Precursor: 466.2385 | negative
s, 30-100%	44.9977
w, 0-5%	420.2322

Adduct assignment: [M+HCOO]-. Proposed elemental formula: C22H35N3O3S. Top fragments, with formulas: 420.2322 C22H34N3O3S-. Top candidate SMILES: CC1CCN(C(CNC(=O)c2ccc3c(c2)CCCN3S(C)(=O)=O)C(C)C)CC1. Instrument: Orbitrap ID-X. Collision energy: 15% (normalized).
